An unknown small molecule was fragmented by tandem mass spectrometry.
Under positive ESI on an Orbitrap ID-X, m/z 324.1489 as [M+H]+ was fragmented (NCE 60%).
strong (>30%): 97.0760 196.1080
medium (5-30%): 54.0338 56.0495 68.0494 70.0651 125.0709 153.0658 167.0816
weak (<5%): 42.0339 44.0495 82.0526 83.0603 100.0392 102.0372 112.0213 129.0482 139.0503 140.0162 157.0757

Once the [M+H]+ adduct is accounted for, M = 324.1489 - 1.0073 = 323.1416 Da.
Mass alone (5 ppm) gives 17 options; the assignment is C14H21N5O2S, error +0.1 ppm, RDBE 7.
Main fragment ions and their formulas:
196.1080 C9H14N3O2+, loss of C5H8N2S
153.0658 C7H9N2O2+, loss of C7H13N3S
97.0760 C5H9N2+, loss of C9H13N3O2S
68.0494 C4H6N+, loss of C10H16N4O2S
56.0495 C3H6N+, loss of C11H16N4O2S
Which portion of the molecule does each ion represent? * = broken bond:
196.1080 *CN1CCN2C(=O)N(CC)C(=O)C2C1
Identified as CCN1C(=O)C2CN(Cc3nc(C(C)C)ns3)CCN2C1=O (molecular formula C14H21N5O2S).
